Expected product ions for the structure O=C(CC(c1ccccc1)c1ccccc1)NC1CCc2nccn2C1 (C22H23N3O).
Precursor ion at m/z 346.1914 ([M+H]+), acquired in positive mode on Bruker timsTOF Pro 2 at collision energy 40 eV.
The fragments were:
81.045:2
82.053:7
95.061:14
106.053:2
119.061:8
120.069:3
121.077:50
136.088:6
138.103:19
139.088:38
152.063:6
165.070:9
166.078:3
167.086:100
346.192:34
